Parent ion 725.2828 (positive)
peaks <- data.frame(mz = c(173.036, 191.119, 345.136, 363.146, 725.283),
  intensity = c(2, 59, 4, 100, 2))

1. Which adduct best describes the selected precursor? [2M+H]+
2. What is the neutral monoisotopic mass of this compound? 362.1379
3. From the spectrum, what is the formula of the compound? C20H18N4O3
4. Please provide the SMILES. O=C(Nc1cccc(N2CCCCC2=O)c1)c1n[nH]c2ccccc2c1=O
5. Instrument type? Bruker timsTOF Pro 2
6. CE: 20/40/60 eV combined
7. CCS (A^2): 263.2
